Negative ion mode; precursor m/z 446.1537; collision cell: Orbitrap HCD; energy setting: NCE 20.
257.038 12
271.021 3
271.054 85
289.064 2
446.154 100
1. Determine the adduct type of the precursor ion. [M-H]-
2. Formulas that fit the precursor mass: C25H25N3O3S (-1.5 ppm), C25H28ClF2NS (+2.4 ppm), C18H27F5NO4P (+2.7 ppm), C15H26ClF4N7S (+3.3 ppm); 106 CHNOPSFCl formulas within 5 ppm
3. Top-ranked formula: C25H25N3O3S
4. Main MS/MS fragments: 271.054 C14H11N2O2S-, 257.038 C13H9N2O2S-
5. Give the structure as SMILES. CCc1cccc(CC)c1NC(=O)Cn1cnc2scc(-c3ccc(OC)cc3)c2c1=O
